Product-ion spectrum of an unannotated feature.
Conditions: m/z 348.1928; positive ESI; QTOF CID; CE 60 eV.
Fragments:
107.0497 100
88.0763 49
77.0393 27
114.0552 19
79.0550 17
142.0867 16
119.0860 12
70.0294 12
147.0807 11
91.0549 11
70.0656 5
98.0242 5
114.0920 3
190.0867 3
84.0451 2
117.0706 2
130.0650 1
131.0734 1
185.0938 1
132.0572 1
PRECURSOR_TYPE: [M+H]+. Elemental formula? C18H25N3O4. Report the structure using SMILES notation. CC1CN(C(=O)NCCC(=O)N2CCOCC2)Cc2ccccc2O1. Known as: 2-methyl-N-[3-(morpholin-4-yl)-3-oxopropyl]-2,3,4,5-tetrahydro-1,4-benzoxazepine-4-carboxamide.
